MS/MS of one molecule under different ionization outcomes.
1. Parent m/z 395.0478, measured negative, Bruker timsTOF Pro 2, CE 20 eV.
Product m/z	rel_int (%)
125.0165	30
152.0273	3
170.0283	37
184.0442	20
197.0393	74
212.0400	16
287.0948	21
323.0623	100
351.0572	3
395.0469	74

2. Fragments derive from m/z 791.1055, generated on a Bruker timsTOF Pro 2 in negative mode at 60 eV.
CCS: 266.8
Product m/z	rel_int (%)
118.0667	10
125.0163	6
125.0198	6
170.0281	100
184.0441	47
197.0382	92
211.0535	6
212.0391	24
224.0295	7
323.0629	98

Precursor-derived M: 396.0551 from 395.0478 as [M-H]-; 396.0564 from 791.1055 as [2M-H]-.
Question: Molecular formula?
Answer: C17H17ClN2O5S
Question: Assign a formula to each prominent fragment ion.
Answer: from the [M-H]- precursor, 323.0623 C15H16ClN2O2S-, 212.0400 C9H10NO3S-, 197.0393 C8H9N2O2S-, 170.0283 C7H8NO2S-, 125.0165 C7H6Cl-
Question: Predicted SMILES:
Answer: CNS(=O)(=O)c1ccc(C(=O)N(CC(=O)O)Cc2ccc(Cl)cc2)cc1
